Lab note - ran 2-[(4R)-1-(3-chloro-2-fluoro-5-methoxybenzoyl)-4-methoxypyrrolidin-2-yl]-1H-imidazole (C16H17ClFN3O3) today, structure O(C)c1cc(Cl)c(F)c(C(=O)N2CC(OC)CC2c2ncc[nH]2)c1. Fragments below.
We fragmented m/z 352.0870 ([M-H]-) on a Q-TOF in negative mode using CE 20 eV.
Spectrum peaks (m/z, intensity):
Low at m/z 264.0841.
Mid at m/z 105.0458 [C6H5N2-],132.0553 [C7H6N3-],160.0495,160.0526,265.0973,318.0663 [C15H13ClN3O3-],318.0717.
High at m/z 300.0536 [C15H11ClN3O2-],332.0815 [C16H15ClN3O3-].
Collision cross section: 176.0
